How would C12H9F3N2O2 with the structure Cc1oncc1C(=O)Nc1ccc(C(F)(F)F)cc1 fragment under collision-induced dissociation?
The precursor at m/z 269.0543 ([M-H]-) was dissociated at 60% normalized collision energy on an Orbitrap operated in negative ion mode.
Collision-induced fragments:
[40.0189,0.21]
[41.0029,0.08]
[64.0189,0.03]
[65.9981,0.22]
[82.0295,1.00]
[100.0191,0.04]
[120.0253,0.03]
[138.0360,0.02]
[160.0379,0.23]
